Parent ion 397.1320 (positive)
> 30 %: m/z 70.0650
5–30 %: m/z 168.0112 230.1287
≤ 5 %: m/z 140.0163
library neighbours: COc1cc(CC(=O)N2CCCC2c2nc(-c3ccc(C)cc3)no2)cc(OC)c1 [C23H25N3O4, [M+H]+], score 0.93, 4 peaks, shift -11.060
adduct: [M+H]+
formula: C20H20N4O3S
fragments: 230.1287 C13H16N3O+, 168.0112 C7H6NO2S+, 140.0163 C6H6NOS+, 70.0650 C4H8N+
diagnostic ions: 70.0650 = pyrrolinium (proline/pyrrolidine immonium)
name: N-(2-{2-[3-(3-METHYLPHENYL)-1,2,4-OXADIAZOL-5-YL]PYRROLIDIN-1-YL}-2-OXOETHYL)THIOPHENE-2-CARBOXAMIDE
smiles: Cc1cccc(-c2noc(C3CCCN3C(=O)CNC(=O)c3cccs3)n2)c1
instrument: Orbitrap ID-X
collision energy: NCE 20
